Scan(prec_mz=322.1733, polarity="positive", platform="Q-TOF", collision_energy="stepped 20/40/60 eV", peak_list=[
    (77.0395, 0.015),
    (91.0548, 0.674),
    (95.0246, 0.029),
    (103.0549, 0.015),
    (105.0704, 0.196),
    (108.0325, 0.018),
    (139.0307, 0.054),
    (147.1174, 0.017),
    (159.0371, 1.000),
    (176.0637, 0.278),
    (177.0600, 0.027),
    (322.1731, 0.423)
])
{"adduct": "[M+H]+", "formula": "C17H21F2N3O", "groups": "amide; benzene ring; pyrazole", "smiles": "CC(C)C(CNC(=O)c1ccn(CC(F)F)n1)c1ccccc1"}
